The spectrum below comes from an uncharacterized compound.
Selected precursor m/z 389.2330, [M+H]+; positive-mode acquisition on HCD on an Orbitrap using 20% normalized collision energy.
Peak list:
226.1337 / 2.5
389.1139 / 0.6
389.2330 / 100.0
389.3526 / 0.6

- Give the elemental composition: C24H28N4O
- Which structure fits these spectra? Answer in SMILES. Cc1cc(C)c(NC(=O)CN2CCN(c3ccnc4ccccc34)CC2)c(C)c1
